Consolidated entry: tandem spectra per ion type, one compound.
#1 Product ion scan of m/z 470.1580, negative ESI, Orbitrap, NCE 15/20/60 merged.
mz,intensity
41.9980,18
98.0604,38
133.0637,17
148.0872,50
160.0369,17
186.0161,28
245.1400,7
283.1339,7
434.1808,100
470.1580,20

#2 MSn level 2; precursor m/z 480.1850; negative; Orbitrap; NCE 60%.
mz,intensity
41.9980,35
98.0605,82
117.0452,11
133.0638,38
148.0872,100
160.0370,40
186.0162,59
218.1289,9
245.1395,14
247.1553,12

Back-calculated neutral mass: 435.1886 from 470.1580 as [M+Cl]-, 435.1868 from 480.1850 as [M+HCOO]-.
formula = C21H24F3N5O2
fragments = from the [M+HCOO]- precursor, 245.1395 C13H17N4O-, 148.0872 C8H10N3-, 133.0638 C7H7N3-, 98.0605 C5H8NO-, 41.9980 CNO-
smiles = O=C(NCc1nc2c(n1C)CN(C(=O)Nc1ccc(C(F)(F)F)cc1)CC2)C1CCC1
